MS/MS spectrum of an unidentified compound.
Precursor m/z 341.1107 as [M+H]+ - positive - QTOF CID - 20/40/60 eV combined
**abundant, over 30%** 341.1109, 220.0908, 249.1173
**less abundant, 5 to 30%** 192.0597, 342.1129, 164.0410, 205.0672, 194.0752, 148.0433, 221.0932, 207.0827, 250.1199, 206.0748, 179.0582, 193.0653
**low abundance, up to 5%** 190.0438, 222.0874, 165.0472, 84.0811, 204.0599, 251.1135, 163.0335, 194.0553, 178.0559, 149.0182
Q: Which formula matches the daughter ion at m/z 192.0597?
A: C9H10N3S+
Q: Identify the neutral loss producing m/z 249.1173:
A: C2H4O2S
Q: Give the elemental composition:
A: C14H20N4O2S2
Q: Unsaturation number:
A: 7
Q: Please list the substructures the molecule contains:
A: aniline nitrogen; sulfonamide; thiophene; pyrimidine
Q: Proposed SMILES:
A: CCc1cc2c(N(C)CCN3CCCS3(=O)=O)ncnc2s1
